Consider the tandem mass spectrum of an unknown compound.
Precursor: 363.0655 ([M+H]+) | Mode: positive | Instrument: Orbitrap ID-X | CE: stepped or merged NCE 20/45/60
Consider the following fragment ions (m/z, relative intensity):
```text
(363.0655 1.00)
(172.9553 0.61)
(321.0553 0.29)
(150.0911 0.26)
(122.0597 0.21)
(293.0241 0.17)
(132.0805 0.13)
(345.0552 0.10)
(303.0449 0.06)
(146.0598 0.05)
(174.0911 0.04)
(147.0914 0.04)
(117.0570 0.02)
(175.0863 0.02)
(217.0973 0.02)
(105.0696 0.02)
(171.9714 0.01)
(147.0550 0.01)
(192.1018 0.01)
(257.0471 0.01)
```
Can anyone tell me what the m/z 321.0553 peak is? C16H15Cl2N2O+
What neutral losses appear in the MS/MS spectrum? H2O (water) to 345.0552, C2H2O (ketene) to 321.0553
Predicted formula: C18H16Cl2N2O2
List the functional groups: amide; benzene ring; aryl chloride
Structure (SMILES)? c1c(Cl)ccc(C(=O)Nc2ccc3c(c2)N(C(C)=O)CCC3)c1Cl
